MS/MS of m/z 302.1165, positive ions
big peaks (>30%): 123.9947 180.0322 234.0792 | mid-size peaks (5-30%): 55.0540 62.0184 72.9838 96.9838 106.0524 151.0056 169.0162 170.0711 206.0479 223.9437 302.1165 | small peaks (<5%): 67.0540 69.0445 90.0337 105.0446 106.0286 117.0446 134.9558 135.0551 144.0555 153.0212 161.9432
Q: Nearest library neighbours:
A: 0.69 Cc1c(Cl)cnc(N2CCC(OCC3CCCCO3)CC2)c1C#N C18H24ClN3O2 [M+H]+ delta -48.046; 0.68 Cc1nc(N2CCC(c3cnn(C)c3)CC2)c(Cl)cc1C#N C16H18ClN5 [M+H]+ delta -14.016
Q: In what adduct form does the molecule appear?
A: [M+H]+
Q: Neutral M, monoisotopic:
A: 301.1094
Q: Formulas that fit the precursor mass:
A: C10H21FNO6P (+0.6 ppm), C15H16ClN5 (-0.7 ppm), C12H19N3O4S (-1.3 ppm), C14H20ClNO4 (+3.8 ppm); 20 CHNOPSFCl formulas within 5 ppm
Q: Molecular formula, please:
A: C15H16ClN5
Q: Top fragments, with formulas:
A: 234.0792 C12H13ClN3+; 206.0479 C10H9ClN3+; 180.0322 C8H7ClN3+; 170.0711 C10H8N3+; 151.0056 C7H4ClN2+; 123.9947 C6H3ClN+; 106.0524 C6H6N2+; 55.0540 C4H7+
Q: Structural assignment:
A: c1c(Cl)c(N2CCC(n3ccnc3)CC2)nc(C)c1C#N
Q: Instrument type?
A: Orbitrap ID-X, MSn scans merged into one pseudo-MS2
Q: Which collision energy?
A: NCE 20/30/40/60 merged
